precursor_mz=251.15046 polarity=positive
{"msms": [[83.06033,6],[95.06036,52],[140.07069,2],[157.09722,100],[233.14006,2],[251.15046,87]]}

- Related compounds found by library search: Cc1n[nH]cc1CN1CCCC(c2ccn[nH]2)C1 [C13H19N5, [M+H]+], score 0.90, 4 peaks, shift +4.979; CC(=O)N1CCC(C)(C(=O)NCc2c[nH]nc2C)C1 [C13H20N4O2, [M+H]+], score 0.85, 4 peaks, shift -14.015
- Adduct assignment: [M+H]+
- Formula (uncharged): C12H18N4O2
- Key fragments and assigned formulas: 157.09722 C7H13N2O2+, 95.06036 C5H7N2+, 83.06033 C4H7N2+
- Enter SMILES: Cc1[nH]cnc1CNC(=O)C12CNCC1COC2
- Instrument: Orbitrap ID-X
- CE: NCE 20%
